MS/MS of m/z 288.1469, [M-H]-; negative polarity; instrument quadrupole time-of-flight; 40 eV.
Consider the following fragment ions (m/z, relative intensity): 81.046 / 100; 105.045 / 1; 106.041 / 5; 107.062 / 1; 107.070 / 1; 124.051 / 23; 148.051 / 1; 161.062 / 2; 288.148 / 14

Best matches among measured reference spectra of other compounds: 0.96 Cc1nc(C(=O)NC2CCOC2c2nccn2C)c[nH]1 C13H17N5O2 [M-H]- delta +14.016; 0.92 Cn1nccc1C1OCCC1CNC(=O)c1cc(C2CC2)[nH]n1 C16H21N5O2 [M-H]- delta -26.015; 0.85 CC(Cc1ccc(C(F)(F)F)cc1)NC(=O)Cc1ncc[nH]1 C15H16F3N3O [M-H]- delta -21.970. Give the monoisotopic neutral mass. 289.1539. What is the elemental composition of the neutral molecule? C14H19N5O2. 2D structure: Cc1nc(C(=O)NCC2CCOC2c2nccn2C)c[nH]1.
